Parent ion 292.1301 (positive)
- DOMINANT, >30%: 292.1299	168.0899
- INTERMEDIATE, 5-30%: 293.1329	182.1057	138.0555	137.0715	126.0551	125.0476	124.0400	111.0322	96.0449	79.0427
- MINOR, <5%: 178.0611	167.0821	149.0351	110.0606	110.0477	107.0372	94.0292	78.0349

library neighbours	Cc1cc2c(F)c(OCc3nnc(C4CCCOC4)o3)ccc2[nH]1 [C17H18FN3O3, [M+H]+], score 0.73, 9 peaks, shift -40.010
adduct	[M+H]+
neutral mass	291.1219
candidate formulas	C14H23ClFNS (+1.5 ppm), C14H17N3O4 (+3.2 ppm), C14H17F4NO (-6.2 ppm), C13H20F2NO2P (+9.8 ppm); 25 CHNOPSFCl formulas within 10 ppm
formula	C14H17N3O4
precursor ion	C14H18N3O4+
smiles	COc1ncccc1OCc1nnc(C2CCCOC2)o1
instrument	Bruker timsTOF Pro 2
collision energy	20/40/60 eV combined
ccs	163.3
